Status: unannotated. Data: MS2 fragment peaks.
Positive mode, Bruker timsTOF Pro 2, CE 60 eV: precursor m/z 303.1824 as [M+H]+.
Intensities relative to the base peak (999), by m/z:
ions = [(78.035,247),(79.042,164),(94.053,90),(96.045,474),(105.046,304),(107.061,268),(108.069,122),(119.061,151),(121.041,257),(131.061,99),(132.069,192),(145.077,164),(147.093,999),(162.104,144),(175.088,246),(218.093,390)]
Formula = C16H22N4O2
Rdbe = 8
Groups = lactam; urea; pyridine
Smiles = CN(CC1CC1)C(=O)NC1CCCN(c2cccnc2)C1=O
